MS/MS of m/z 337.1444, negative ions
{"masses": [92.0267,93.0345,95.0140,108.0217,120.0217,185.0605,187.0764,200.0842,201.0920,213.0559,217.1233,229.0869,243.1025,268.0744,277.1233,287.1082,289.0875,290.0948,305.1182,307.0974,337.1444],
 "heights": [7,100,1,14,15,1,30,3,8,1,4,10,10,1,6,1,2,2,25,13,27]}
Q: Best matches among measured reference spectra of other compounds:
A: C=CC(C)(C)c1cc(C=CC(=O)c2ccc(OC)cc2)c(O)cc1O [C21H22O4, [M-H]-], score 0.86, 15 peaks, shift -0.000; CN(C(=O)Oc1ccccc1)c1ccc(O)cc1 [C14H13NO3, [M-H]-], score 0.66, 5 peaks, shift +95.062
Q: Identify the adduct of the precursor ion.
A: [M-H]-
Q: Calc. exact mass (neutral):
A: 338.1518
Q: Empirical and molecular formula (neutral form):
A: C21H22O4
Q: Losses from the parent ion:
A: CH4O (methanol) to 305.1182
Q: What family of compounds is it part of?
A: Phenylpropanoids and polyketides > Linear 1,3-diarylpropanoids
Q: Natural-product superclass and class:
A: Shikimates and Phenylpropanoids / Flavonoids / Chalcones
Q: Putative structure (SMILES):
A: C=C(C)C(C)c1cc(C=CC(=O)c2ccc(O)cc2)c(OC)cc1O
Q: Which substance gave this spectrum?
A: Licochalcone E
Q: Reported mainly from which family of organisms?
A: Fabaceae
Q: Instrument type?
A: Orbitrap ID-X
Q: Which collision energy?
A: NCE 45%
